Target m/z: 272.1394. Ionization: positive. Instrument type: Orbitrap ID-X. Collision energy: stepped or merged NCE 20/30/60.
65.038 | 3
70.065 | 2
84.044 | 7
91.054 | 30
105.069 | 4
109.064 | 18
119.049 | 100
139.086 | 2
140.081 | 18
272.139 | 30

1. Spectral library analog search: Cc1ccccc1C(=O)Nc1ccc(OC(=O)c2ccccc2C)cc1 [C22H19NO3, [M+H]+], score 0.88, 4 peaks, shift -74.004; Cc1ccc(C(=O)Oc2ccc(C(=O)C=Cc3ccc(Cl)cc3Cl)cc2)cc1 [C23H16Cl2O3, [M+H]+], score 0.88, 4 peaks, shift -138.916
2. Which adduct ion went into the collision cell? [M+H]+
3. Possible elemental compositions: C15H17N3O2 (+0.2 ppm), C10H18ClN7 (+3.3 ppm), C10H17F4N3O (+5.0 ppm); 10 CHNOPSFCl formulas within 5 ppm
4. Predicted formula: C15H17N3O2
5. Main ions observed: 140.081 C6H10N3O+, 119.049 C8H7O+, 91.054 C7H7+, 84.044 C4H6NO+
6. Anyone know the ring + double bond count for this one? 9
7. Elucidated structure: c1cc(C(=O)N2CCC(c3cc(O)[nH]n3)C2)ccc1C
